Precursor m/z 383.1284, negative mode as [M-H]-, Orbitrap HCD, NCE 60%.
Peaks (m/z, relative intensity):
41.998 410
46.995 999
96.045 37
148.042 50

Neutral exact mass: 384.1355
Molecular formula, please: C17H24N2O6S
What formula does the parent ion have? C17H23N2O6S-
Key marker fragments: 41.998 = cyanate
Please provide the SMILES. COc1ccc(C(=O)NCCC(=O)NC(CCSC)C(=O)O)cc1OC
